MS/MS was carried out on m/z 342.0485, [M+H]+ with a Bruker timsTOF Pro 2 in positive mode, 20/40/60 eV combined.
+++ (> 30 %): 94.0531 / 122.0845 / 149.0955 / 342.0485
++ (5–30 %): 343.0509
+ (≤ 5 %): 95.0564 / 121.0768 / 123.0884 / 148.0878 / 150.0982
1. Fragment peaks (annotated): 94.0531 C5H6N2+
2. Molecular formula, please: C14H13ClFN3O2S
3. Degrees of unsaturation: 9
4. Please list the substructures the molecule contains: aniline nitrogen; sulfonamide; benzene ring; aryl fluoride; aryl chloride
5. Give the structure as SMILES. O=S(=O)(Nc1cnc2c(n1)CCCC2)c1cc(F)ccc1Cl
